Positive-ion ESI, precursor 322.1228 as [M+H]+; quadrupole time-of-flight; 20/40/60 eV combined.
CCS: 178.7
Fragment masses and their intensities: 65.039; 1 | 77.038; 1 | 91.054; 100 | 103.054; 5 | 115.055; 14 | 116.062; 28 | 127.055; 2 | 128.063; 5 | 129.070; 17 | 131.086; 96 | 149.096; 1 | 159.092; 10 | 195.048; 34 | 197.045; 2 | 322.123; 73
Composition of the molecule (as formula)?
C15H19N3O3S
Substance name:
N-[5-(propan-2-yl)-1,3,4-oxadiazol-2-yl]-5,6,7,8-tetrahydronaphthalene-2-sulfonamide
Structure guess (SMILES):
CC(C)c1nnc(NS(=O)(=O)c2ccc3c(c2)CCCC3)o1
